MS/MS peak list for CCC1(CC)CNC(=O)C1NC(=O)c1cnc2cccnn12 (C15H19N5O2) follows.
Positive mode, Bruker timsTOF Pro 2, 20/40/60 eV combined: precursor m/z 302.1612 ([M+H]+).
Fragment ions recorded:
strong (>30%): 302.1617 [C15H20N5O2+] 146.0357 [C7H4N3O+]
medium (5-30%): 284.1512 [C15H18N5O+] 140.1074 [C8H14NO+] 120.0561 [C6H6N3+] 118.0404 [C6H4N3+] 91.0295
weak (<5%): 245.1404 [C13H17N4O+] 145.0511 [C7H5N4+] 97.1015 [C7H13+]
CCS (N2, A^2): 167.6
